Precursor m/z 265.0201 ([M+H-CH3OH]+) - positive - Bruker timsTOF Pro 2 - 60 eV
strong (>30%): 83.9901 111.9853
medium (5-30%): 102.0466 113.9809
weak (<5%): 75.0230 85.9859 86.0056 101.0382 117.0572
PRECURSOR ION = C12H10ClN2OS+
FORMULA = C13H13ClN2O2S
SMILES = COC(CNC(=O)c1cscn1)c1ccc(Cl)cc1
NAME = N-[2-(4-chlorophenyl)-2-methoxyethyl]-1,3-thiazole-4-carboxamide
